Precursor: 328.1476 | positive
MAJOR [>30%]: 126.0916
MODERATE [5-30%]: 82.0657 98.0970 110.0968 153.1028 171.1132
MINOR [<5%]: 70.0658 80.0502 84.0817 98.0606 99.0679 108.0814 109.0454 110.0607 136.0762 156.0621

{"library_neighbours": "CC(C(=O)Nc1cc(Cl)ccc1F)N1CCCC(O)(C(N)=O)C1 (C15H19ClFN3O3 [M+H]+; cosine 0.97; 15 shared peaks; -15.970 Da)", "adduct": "[M+H]+", "neutral_mass": "327.1394", "candidate_formulas": "C15H19F2N3O3 (+2.7 ppm), C15H19F6N (-5.6 ppm), C18H18FN3O2 (+6.2 ppm), C20H19F2NO (-9.6 ppm); 41 CHNOPSFCl formulas within 10 ppm", "formula": "C15H19F2N3O3", "smiles": "CC(C(=O)Nc1cc(F)ccc1F)N1CCCC(O)(C(N)=O)C1", "instrument": "Bruker timsTOF Pro 2", "collision_energy": "60 eV", "ccs": "177.6"}
